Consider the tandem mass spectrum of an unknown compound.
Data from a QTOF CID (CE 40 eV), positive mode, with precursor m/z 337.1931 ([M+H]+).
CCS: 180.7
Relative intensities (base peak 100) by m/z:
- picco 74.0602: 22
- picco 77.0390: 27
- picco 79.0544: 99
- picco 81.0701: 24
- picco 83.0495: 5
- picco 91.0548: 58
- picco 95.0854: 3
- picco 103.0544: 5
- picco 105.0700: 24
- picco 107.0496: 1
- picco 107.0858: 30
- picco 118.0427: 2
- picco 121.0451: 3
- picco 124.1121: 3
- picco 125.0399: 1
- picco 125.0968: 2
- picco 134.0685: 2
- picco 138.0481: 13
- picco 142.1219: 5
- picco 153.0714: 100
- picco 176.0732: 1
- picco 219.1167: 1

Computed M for [M+H]+: 337.1931 - 1.0073 = 336.1858
33 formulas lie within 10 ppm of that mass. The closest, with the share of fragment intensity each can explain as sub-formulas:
C18H25FN2O3 +2.7 ppm, 100%
C21H24N2O2 +6.1 ppm, 99%
C11H22F2N8O2 +7.3 ppm, 98%
Fragment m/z 121.0451 (C8H6F+) is derivable from C18H25FN2O3 only; C21H24N2O2 lacks the atoms for it.
The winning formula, C18H25FN2O3, shows a +2.7 ppm deviation and RDBE 7.
With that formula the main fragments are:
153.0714 C9H10FO+, loss of C9H16N2O2
138.0481 C8H7FO+, loss of C10H19N2O2
107.0858 C8H11+, loss of C10H15FN2O3
105.0700 C8H9+, loss of C10H17FN2O3
103.0544 C8H7+, loss of C10H19FN2O3
81.0701 C6H9+, loss of C12H17FN2O3
79.0544 C6H7+, loss of C12H19FN2O3
77.0390 C6H5+, loss of C12H21FN2O3; phenyl
74.0602 C3H8NO+, loss of C15H18FNO2
Fragment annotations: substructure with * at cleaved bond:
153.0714 *C(C)c1ccc(F)c(OC)c1
74.0602 *C(=O)NC(*)C
Conclusion: 1-(2-cyclopropyloxan-4-yl)-3-[1-(4-fluoro-3-methoxyphenyl)ethyl]urea, C18H25FN2O3, COc1cc(C(C)NC(=O)NC2CCOC(C3CC3)C2)ccc1F.
Some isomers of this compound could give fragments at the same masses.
